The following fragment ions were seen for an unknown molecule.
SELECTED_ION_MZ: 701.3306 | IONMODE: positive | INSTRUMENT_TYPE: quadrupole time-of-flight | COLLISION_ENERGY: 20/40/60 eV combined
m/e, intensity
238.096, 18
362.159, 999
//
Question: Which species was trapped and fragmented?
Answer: [2M+Na]+
Question: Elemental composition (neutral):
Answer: C18H21N5O2
Question: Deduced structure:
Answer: Cc1ccc(C#N)c(N2CCCC(O)(Cc3nc(C4CC4)no3)C2)n1
